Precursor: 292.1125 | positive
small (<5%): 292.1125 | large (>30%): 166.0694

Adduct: [M+H]+
Neutral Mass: 291.1041
Formula: C14H17N3O2S
Fragments: 166.0694 C9H12NS+
Smiles: Cc1cc(C(=O)NC2(c3nc(C)cs3)CCCC2)on1
Name: 3-methyl-N-[1-(4-methyl-1,3-thiazol-2-yl)cyclopentyl]-1,2-oxazole-5-carboxamide
Instrument: Bruker timsTOF Pro 2
Collision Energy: 20 eV
Ccs: 166.4
